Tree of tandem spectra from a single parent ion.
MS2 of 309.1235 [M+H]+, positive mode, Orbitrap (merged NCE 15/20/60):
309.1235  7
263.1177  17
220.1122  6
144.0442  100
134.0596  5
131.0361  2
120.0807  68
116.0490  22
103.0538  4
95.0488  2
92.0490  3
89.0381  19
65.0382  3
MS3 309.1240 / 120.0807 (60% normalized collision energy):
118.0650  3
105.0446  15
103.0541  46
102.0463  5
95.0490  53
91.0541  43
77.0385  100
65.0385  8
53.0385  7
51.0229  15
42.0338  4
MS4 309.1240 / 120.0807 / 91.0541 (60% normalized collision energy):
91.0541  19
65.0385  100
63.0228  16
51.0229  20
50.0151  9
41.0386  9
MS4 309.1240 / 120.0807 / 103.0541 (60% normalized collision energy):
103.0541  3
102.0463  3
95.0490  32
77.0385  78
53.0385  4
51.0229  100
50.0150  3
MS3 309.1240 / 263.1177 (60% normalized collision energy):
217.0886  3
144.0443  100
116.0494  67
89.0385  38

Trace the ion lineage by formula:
C18H17N2O3+, minus C10H7NO3 gives C8H10N+, minus CH3N gives C7H7+
C18H17N2O3+, minus C10H7NO3 gives C8H10N+, minus H3N gives C8H7+
C18H17N2O3+, minus CH2O2 gives C17H15N2O+
FORMULA	C18H16N2O3
SMILES	c1ccccc1CC(NC(=O)c1cc2ccccc2[nH]1)C(=O)O
